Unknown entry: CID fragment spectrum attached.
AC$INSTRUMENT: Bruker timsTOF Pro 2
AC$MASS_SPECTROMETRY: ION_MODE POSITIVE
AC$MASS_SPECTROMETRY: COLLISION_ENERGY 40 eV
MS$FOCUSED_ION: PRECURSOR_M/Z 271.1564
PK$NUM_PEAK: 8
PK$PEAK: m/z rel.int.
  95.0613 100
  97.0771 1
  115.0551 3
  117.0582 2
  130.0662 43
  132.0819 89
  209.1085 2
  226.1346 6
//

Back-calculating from [M+H]+, 271.1564 - 1.0073 yields a neutral mass of 270.1491 Da.
Neutral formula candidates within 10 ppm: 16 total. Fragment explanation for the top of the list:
C12H19FN4O2 -0.3 ppm, 78%
C13H23N2O2P -2.2 ppm, 78%
C15H18N4O +3.9 ppm, 97%
C8H15FN10 +9.6 ppm, 97%
Same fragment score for C15H18N4O and C8H15FN10; reported formula C15H18N4O (error +3.9 ppm, RDBE 9).
Reading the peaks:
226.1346 C14H16N3+, loss of formamide (or NH3 + CO) (CH3NO)
132.0819 C9H10N+, loss of C6H9N3O
130.0662 C9H8N+, loss of C6H11N3O
95.0613 C5H7N2+, loss of C10H12N2O
Fragments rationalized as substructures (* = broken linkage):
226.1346 *C1Cc2ccccc2CN1Cc1n[nH]cc1C
132.0819 *C1Cc2ccccc2CN1*
130.0662 *C1Cc2ccccc2CN1*
95.0613 *Cc1n[nH]cc1C
Conclusion: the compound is Cc1c[nH]nc1CN1Cc2ccccc2CC1C(N)=O, formula C15H18N4O.
